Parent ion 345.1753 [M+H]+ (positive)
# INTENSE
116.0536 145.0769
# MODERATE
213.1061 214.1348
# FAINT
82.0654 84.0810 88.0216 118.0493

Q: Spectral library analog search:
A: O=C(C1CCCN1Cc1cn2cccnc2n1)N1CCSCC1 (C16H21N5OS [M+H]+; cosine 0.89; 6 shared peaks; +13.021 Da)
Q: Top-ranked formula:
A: C18H24N4OS
Q: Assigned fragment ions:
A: 214.1348 C13H16N3+, 145.0769 C9H9N2+, 116.0536 C5H10NS+
Q: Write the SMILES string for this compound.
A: Cn1c(CN2CCCC2C(=O)N2CCSCC2)nc2ccccc21
Q: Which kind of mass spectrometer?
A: Bruker timsTOF Pro 2
Q: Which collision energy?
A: 40 eV
Q: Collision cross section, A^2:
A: 184.5
